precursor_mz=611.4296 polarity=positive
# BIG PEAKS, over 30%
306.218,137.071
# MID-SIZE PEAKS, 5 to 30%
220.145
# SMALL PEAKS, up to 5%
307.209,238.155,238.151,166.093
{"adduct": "[2M+H]+", "formula": "C17H27N3O2", "precursor_ion": "C34H55N6O4+", "fragments": "306.218 C17H28N3O2+; 238.155 C12H20N3O2+; 220.145 C12H18N3O+; 137.071 C7H9N2O+", "smiles": "CC(C)n1cnc(C(=O)N2CCC(OC3CCCC3)CC2)c1", "instrument": "Bruker timsTOF Pro 2", "collision_energy": "stepped 20/40/60 eV", "ccs": "275.6"}
